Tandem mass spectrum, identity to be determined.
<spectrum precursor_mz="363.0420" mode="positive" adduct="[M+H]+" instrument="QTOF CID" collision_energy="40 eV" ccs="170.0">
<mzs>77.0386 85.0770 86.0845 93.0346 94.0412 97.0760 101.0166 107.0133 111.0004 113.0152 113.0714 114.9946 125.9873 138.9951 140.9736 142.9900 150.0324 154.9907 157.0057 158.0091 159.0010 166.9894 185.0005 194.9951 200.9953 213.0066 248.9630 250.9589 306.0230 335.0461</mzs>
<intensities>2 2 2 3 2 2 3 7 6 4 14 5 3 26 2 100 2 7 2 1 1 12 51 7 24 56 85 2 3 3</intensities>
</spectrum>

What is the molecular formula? C13H15ClN2O6S. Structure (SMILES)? CC1CN(S(=O)(=O)c2ccc(OCC(=O)O)c(Cl)c2)CC(=O)N1. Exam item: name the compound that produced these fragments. 2-{2-chloro-4-[(3-methyl-5-oxopiperazin-1-yl)sulfonyl]phenoxy}acetic acid.
